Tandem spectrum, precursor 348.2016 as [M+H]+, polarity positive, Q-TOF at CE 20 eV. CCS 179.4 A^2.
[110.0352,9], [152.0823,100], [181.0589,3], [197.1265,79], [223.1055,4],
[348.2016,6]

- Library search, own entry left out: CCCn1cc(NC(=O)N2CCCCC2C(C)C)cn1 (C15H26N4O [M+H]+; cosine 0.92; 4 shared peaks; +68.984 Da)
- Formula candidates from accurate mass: C12H25F4N5O2 (-0.3 ppm), C15H24F3N5O (+3.0 ppm), C10H27F2N7O2S (+8.1 ppm); 24 CHNOPSFCl formulas within 10 ppm
- Best-fit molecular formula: C15H24F3N5O
- What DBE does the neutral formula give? 5
- Report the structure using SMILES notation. CC1CN(CC(F)(F)F)CCN(C(=O)Nc2cnn(C(C)C)c2)C1
